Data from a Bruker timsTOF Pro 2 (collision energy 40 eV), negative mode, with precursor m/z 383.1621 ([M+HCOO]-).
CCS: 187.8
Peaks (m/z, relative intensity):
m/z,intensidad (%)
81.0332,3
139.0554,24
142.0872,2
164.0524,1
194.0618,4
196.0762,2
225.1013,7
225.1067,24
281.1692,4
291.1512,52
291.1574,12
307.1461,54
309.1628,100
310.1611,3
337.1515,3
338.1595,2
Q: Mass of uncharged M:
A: 338.1642
Q: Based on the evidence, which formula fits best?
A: C17H23FN2O4
Q: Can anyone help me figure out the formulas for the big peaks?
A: 309.1628 C16H22FN2O3-; 307.1461 C16H20FN2O3-; 291.1512 C16H20FN2O2-; 281.1692 C15H22FN2O2-; 225.1013 C14H13N2O-; 194.0618 C10H9FNO2-
Q: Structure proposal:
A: OC1CCCCN(CC(=O)NCc2ccc(F)c(COC)c2)C1=O
